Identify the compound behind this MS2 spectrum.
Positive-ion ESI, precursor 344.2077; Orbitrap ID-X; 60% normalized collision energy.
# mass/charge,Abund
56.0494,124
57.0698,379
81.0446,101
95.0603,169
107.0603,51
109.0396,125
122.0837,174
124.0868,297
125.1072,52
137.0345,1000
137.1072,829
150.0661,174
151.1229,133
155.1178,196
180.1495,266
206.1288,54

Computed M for [M+H]+: 344.2077 - 1.0073 = 343.2004
5 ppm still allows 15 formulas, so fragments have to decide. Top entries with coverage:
C18H25N5O2 -1.2 ppm, 100%
C13H26ClN9 +1.3 ppm, 64%
C9H27FN9O2P -1.5 ppm, 30%
C13H25F4N5O +2.6 ppm, 22%
C15H26FN5O3 -4.5 ppm, 100%
Rather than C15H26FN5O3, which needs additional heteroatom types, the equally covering C18H25N5O2 is selected (-1.2 ppm, RDBE 9).
Working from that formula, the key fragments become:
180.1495 C10H18N3+, loss of C8H8N2O2
137.1072 C8H13N2+, loss of C10H13N3O2
137.0345 C6H5N2O2+, loss of C12H21N3
124.0868 C6H10N3+, loss of C12H16N2O2
57.0698 C4H9+, loss of C14H17N5O2; butyl cation
Substructure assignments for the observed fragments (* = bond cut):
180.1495 *N1CCn2nc(C(C)(C)C)cc2C1
137.0345 *Oc1ncccc1NC(*)=O
124.0868 *c1cc2n(n1)CCN(*)C2
57.0698 *C(C)(C)C
The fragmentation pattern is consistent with CCOc1ncccc1NC(=O)N1CCn2nc(C(C)(C)C)cc2C1, formula C18H25N5O2.
